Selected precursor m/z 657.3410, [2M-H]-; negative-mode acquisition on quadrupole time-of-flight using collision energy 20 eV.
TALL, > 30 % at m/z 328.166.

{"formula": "C18H23N3O3", "fragments": "328.166 C18H22N3O3-"}
